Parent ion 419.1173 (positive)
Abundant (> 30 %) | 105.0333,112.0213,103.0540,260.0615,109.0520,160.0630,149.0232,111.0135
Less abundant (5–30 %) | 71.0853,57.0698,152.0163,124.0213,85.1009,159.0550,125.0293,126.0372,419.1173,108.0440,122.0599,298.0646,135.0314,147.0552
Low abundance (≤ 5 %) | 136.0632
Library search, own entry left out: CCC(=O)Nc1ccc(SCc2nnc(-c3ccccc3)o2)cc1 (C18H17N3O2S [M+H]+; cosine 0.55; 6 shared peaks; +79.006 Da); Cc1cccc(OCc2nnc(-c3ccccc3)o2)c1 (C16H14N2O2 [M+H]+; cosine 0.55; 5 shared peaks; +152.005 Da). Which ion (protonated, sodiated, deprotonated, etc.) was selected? [M+H]+. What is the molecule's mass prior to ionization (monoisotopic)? 418.1100. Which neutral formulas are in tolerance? C22H18N4O3S (+0.1 ppm), C15H24F2O9S (-2.1 ppm), C13H23F5O7S (+3.7 ppm); 116 CHNOPSFCl formulas within 5 ppm. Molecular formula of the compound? C22H18N4O3S. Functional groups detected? amide; thioether; benzene ring; pyridine. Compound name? N-{4-[(5-PHENYL-1,3,4-OXADIAZOL-2-YL)METHOXY]PHENYL}-2-(PYRIDIN-4-YLSULFANYL)ACETAMIDE. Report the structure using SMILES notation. c1cnccc1SCC(=O)Nc1ccc(OCc2nnc(-c3ccccc3)o2)cc1. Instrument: Orbitrap ID-X. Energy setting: 45% (normalized).
